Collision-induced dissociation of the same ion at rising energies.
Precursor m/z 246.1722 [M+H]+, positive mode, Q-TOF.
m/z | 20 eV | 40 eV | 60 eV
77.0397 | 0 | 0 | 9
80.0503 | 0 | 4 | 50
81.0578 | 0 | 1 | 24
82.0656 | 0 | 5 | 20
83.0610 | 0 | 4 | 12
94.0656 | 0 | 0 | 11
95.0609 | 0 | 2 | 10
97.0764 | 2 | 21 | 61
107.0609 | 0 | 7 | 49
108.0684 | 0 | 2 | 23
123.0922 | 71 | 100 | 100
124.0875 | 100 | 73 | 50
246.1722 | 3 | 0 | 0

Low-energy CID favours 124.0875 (C6H10N3+), whereas high-energy CID favours 123.0922 (C7H11N2+).
Interpreted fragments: 124.0875 C6H10N3+, 123.0922 C7H11N2+, 108.0684 C6H8N2+, 107.0609 C6H7N2+, 97.0764 C5H9N2+, 94.0656 C6H8N+, 83.0610 C4H7N2+, 80.0503 C5H6N+. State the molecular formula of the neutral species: C13H19N5. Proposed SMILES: Cc1cnc(C)c(NC(C)c2cnn(C)c2C)n1. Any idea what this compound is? N-[1-(1,5-dimethyl-1H-pyrazol-4-yl)ethyl]-3,6-dimethylpyrazin-2-amine.
